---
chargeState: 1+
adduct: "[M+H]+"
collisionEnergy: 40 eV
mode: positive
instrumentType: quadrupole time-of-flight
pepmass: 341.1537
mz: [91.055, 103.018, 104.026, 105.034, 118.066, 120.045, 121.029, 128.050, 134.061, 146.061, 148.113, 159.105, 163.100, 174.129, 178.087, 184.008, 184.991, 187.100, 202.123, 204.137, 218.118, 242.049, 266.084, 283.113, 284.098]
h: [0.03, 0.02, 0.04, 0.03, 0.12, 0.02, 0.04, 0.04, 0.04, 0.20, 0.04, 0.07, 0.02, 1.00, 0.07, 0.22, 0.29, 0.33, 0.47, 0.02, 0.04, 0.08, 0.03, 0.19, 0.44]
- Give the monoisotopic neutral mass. 340.1457
- what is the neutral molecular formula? C16H24N2O4S
- Assigned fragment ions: 284.098 C13H18NO4S+, 202.123 C13H16NO+, 174.129 C12H16N+
- Propose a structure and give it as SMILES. S(=O)(=O)(NC(C)CO)c1ccc(C(=O)N2CCC(C)(C)C2)cc1
